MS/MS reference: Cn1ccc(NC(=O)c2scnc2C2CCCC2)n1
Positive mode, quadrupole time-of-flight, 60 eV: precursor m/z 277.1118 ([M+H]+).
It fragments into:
70.9961 = 210,
77.0397 = 195,
91.0553 = 609,
96.0567 = 454 C4H6N3+,
97.0117 = 233,
98.0065 = 852 C4H4NS+,
99.0140 = 188 C4H5NS+,
108.0569 = 164 C5H6N3+,
112.0224 = 499 C5H6NS+,
124.0222 = 211 C6H6NS+,
124.0515 = 999 C5H6N3O+,
154.0692 = 390 C8H12NS+
